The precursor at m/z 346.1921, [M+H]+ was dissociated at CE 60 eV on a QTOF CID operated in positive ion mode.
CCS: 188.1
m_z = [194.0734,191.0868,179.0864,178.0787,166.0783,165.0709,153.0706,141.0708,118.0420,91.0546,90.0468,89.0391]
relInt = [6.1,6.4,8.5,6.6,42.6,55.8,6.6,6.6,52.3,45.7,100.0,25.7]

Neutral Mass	345.1841
Precursor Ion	C22H24N3O+
Fragments	194.0734 C12H8N3+, 141.0708 C11H9+, 91.0546 C7H7+, 90.0468 C7H6+, 89.0391 C7H5+
Formula	C22H23N3O
Rdbe	13
Smiles	O=C(c1cccc(Cn2ccnc2)c1)N1CCCC1Cc1ccccc1
